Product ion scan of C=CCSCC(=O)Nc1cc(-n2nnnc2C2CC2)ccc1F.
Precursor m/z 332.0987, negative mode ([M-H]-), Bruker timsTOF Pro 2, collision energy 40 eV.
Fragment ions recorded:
(129.034 28) | (149.039 18) | (155.049 15) | (170.072 36) = C10H8N3- | (172.064 26) | (175.056 100) | (189.071 44) | (190.079 21) | (198.067 29) | (218.085 78) = C10H9FN5- | (228.025 19) | (242.040 32)
CCS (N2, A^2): 176.5
